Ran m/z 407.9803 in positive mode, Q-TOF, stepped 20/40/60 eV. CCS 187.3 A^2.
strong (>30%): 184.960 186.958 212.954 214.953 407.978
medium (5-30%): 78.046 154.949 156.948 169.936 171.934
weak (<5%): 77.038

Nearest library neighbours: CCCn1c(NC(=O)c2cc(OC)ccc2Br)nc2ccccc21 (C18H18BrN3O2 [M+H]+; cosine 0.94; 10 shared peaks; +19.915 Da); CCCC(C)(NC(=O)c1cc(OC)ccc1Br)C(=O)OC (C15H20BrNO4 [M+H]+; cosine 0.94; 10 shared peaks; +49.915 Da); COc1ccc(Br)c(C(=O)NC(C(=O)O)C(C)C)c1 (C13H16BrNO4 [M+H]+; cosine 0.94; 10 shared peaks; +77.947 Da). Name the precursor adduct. [M+H]+. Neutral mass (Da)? 406.9739. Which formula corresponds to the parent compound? C16H11BrFN3O2S. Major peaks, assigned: 212.954 C8H6BrO2+; 154.949 C6H4Br+; 77.038 C6H5+. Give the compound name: 3-bromo-N-[3-(4-fluorophenyl)-1,2,4-thiadiazol-5-yl]-5-methoxybenzamide. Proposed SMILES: COc1cc(Br)cc(C(=O)Nc2nc(-c3ccc(F)cc3)ns2)c1.
